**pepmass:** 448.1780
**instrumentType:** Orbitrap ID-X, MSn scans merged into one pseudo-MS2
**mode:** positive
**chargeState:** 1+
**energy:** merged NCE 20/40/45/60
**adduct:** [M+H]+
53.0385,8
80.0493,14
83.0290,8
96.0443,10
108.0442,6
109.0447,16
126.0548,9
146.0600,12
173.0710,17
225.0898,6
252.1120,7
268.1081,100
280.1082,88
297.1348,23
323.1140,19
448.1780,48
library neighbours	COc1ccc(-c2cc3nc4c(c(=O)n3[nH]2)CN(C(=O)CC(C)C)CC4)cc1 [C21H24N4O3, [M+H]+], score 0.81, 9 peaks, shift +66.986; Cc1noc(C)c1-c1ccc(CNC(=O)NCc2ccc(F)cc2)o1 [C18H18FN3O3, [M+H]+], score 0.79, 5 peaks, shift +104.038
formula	C24H22FN5O3
fragments	323.1140 C17H15N4O3+; 297.1348 C16H17N4O2+; 280.1082 C16H14N3O2+; 268.1081 C15H14N3O2+; 173.0710 C10H9N2O+
diagnostic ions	109.0447 = fluorobenzyl
groups	methoxy, urea, benzene ring, pyrazole, pyrimidine, aryl fluoride
smiles	COc1ccc(-c2cc3nc4c(c(=O)n3[nH]2)CN(C(=O)NCc2cccc(F)c2)CC4)cc1
